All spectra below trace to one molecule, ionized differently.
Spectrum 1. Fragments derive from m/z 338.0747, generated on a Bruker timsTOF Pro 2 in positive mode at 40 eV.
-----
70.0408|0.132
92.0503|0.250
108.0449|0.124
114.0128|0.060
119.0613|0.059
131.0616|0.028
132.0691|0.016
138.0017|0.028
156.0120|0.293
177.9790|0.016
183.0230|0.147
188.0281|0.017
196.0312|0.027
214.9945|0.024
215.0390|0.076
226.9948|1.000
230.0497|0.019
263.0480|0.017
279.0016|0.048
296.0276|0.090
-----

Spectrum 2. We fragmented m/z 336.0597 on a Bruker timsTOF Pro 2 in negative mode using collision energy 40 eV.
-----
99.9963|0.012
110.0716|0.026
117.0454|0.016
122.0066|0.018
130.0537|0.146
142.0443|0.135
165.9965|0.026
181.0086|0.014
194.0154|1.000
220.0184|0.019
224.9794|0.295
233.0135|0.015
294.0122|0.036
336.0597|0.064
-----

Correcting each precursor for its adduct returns 337.0674 from 338.0747 as [M+H]+, 337.0670 from 336.0597 as [M-H]-.
{"formula": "C13H15N5O2S2", "fragments": "from the [M-H]- precursor, 294.0122 C10H8N5O2S2-; 224.9794 C8H5N2O2S2-; 142.0443 C5H8N3S-; 130.0537 C8H6N2-", "smiles": "S1(=O)(=O)NC(CSc2nncn2C(C)C)=Nc2ccccc21"}
